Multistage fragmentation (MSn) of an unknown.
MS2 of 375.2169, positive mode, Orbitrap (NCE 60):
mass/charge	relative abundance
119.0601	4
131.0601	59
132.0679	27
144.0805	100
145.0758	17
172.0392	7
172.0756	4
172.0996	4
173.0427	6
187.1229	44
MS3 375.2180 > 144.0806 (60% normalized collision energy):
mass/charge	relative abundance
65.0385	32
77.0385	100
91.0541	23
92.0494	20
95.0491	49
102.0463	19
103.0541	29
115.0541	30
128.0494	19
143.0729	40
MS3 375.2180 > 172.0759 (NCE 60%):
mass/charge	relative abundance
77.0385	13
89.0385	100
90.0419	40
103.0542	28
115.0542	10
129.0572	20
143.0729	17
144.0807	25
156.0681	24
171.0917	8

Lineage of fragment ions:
C23H27N4O+ -(C13H17N3O)-> C10H10N+
C23H27N4O+ -(C12H17N3)-> C11H10NO+
Question: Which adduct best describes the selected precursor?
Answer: [M+H]+
Question: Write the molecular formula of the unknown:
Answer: C23H26N4O
Question: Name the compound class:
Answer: Indoles and derivatives
Question: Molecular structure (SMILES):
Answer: c1c(CC(=O)NC(CC(C)C)c2nc3ccccc3[nH]2)c2ccccc2n1C
